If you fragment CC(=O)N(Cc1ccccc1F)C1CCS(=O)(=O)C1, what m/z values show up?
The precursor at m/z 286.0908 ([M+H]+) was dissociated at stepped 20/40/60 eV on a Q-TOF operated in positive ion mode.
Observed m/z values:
1) 83.030	0.08
2) 109.046	1.00
3) 244.081	0.51
Ion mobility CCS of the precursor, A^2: 156.7
